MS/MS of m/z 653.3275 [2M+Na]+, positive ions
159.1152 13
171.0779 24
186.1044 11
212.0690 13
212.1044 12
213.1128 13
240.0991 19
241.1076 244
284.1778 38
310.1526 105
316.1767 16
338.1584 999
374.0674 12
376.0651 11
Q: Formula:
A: C16H21N5O2
Q: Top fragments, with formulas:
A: 338.1584 C16H21N5NaO2+; 241.1076 C13H13N4O+
Q: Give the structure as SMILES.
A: n1(CC(=O)N2CCCC2c2ccc(OCC)cc2)nnnc1C
Q: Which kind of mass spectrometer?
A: Bruker timsTOF Pro 2
Q: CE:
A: stepped 20/40/60 eV
Q: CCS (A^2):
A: 253.5
